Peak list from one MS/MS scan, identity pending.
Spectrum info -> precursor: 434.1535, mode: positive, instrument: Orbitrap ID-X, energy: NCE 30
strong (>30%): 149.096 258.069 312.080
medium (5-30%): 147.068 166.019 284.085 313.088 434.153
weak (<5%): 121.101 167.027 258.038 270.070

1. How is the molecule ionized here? [M+H]+
2. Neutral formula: C24H23N3O3S
3. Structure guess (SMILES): O(c1cc(C)ccc1C)C(C)C(=O)Nc1ccc(-c2csc3nc(C)cc(=O)n23)cc1
